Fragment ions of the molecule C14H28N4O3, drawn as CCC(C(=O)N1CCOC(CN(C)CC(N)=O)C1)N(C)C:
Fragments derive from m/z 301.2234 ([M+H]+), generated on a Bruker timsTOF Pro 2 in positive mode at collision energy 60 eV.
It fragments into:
strong (>30%): 86.0969 [C5H12N+]
medium (5-30%): 71.0736 [C4H9N+] 84.0812 [C5H10N+]
